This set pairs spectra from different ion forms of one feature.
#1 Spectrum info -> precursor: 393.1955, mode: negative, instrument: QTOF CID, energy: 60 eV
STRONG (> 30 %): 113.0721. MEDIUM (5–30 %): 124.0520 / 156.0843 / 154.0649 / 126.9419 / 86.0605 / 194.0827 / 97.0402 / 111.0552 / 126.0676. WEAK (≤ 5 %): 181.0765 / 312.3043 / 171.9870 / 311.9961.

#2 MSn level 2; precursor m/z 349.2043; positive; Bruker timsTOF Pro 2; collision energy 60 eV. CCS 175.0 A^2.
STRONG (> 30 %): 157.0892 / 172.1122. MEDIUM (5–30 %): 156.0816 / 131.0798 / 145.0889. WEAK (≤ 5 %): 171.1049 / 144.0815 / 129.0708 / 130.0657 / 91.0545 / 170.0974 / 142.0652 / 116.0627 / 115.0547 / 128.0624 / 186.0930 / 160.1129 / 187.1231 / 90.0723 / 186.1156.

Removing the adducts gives 348.1973 from 393.1955 as [M+HCOO]-, 348.1970 from 349.2043 as [M+H]+.
1. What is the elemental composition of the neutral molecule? C18H25FN4O2
2. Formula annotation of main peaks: from the [M+HCOO]- precursor, 154.0649 C11H8N-; 124.0520 C5H6N3O-; 113.0721 C5H9N2O-; 97.0402 C4H5N2O-; 86.0605 C4H8NO-
3. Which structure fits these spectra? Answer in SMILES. c12ccc(C)cc1n(C)cc2CCNC(=O)NC(C)C(=O)NCCF
